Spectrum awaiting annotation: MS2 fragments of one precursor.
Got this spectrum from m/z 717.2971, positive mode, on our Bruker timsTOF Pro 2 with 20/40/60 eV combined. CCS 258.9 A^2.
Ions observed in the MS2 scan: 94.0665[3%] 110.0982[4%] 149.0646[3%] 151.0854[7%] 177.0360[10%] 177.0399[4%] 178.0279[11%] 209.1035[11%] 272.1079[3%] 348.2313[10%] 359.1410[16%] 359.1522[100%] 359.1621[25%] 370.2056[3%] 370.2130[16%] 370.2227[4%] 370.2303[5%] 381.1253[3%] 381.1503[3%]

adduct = [2M+H]+
formula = C18H19FN4O3
smiles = COC1CN(C(=O)c2oc3ccc(F)cc3c2C)CC1c1cn(C)nn1
name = 4-[(3S,4S)-1-(5-fluoro-3-methyl-1-benzofuran-2-carbonyl)-4-methoxypyrrolidin-3-yl]-1-methyl-1H-1,2,3-triazole
